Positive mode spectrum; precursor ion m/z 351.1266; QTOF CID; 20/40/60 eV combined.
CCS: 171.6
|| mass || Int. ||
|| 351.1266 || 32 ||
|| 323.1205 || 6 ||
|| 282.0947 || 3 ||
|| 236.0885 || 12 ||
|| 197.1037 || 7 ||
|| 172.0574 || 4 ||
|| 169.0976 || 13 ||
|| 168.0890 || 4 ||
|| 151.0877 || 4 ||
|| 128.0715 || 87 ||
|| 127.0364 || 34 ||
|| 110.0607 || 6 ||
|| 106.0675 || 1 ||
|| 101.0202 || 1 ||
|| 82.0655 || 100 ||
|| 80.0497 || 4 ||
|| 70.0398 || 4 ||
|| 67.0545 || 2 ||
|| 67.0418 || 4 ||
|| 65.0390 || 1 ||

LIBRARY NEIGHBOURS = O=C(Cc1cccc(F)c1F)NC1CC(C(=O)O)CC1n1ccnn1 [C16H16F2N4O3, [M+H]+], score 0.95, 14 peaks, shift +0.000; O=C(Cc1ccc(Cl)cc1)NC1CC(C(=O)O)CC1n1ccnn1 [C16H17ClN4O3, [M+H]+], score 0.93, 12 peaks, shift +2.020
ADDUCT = [M+H]+
FORMULA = C16H16F2N4O3
PRECURSOR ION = C16H17F2N4O3+
FRAGMENTS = 236.0885 C13H12F2NO+; 197.1037 C8H13N4O2+; 128.0715 C6H10NO2+; 127.0364 C7H5F2+; 82.0655 C5H8N+
SMILES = O=C(Cc1cc(F)ccc1F)NC1CC(C(=O)O)CC1n1ccnn1
